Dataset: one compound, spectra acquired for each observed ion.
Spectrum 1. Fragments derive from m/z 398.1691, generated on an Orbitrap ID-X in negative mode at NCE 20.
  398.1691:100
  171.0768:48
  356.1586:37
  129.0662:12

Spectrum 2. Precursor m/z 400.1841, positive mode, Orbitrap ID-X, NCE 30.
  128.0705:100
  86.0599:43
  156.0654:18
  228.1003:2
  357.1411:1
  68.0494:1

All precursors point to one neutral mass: 399.1764 from 398.1691 as [M-H]-; 399.1768 from 400.1841 as [M+H]+.
{"formula": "C19H24F3N3O3", "fragments": "from the [M-H]- precursor, 356.1586 C17H21F3N3O2-, 171.0768 C7H11N2O3-", "smiles": "CC(=O)N1CC(O)CC1C(=O)NC1CN(CC(F)(F)F)CC1c1ccccc1"}
